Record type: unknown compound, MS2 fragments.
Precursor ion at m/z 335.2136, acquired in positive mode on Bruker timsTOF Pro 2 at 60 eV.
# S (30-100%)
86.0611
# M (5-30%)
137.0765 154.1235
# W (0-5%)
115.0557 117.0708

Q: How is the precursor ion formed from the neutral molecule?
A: [M+H]+
Q: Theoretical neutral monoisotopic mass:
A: 334.2057
Q: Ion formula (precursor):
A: C19H28FN2O2+
Q: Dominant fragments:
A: 154.1235 C9H16NO+, 137.0765 C9H10F+, 86.0611 C4H8NO+
Q: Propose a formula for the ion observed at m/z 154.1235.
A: C9H16NO+
Q: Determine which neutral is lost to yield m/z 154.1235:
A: C10H12FNO
Q: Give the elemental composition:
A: C19H27FN2O2
Q: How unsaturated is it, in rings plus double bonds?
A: 7
Q: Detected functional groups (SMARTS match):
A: amide; tertiary amine; benzene ring; morpholine; aryl fluoride
Q: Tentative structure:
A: Cc1cc(F)ccc1CCNC(=O)C1COCCN1C1CCCC1
